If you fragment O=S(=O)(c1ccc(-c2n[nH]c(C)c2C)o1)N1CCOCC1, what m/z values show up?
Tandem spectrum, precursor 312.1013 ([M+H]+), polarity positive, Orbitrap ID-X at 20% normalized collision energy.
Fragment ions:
m/e	relative abundance	Ion
312.101	100	C13H18N3O4S+
248.140	26
225.033	50	C9H9N2O3S+
177.066	57
162.079	55	C9H10N2O+
161.071	32	C9H9N2O+
133.076	10	C8H9N2+
86.060	11	C4H8NO+
